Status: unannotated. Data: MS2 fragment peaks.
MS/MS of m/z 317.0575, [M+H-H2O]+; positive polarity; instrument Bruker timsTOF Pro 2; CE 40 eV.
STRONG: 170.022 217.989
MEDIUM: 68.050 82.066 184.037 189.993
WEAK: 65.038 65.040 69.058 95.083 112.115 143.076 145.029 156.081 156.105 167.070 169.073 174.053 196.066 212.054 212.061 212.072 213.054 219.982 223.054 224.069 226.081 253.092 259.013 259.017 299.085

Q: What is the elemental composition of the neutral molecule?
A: C13H13F3N2O3S
Q: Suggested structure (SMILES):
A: C(F)(F)(F)c1ccc(S(=O)(=O)N(C)C2(CO)CC2)c(C#N)c1
